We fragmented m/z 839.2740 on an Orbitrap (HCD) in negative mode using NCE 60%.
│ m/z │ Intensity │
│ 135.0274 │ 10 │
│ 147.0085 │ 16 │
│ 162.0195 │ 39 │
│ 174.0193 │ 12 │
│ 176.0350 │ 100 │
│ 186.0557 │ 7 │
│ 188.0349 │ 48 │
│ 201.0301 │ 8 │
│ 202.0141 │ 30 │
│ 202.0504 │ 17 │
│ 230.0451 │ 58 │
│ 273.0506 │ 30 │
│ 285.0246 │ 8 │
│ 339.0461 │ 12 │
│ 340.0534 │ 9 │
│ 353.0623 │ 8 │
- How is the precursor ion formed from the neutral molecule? [M-H]-
- Predicted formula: C42H45ClN8O7S
- Calculated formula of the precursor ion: C42H44ClN8O7S-
- Annotated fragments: 176.0350 C9H6NO3-, 162.0195 C8H4NO3-, 147.0085 C8H3O3-
- Proposed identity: dBET6
- What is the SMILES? Cc1sc2c(c1C)C(c1ccc(Cl)cc1)=NC(CC(=O)NCCCCCCCCNC(=O)COc1cccc3c1C(=O)N(C1CCC(=O)NC1=O)C3=O)c1nnc(C)n1-2
